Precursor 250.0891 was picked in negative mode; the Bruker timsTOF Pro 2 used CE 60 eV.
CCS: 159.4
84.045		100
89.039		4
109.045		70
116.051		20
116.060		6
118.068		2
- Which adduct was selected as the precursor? [M-H]-
- Predicted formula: C13H14FNO3
- Which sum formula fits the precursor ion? C13H13FNO3-
- Candidate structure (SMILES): O=C(O)C1(C(=O)NCCc2ccccc2F)CC1
- What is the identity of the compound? 1-{[2-(2-fluorophenyl)ethyl]carbamoyl}cyclopropane-1-carboxylic acid
